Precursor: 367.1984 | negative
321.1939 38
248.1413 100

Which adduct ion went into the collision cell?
[M+HCOO]-
Mass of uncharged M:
322.2005
MolecularFormula:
C16H26N4O3
Which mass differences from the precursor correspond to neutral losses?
CH2O2 (formic acid from the adduct) to 321.1939
Proposed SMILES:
CNC(=O)CC1(O)CCCN(C(=O)Cc2c(C)nn(C)c2C)C1
Instrument:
Bruker timsTOF Pro 2
Energy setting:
20 eV
CCS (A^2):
185.8
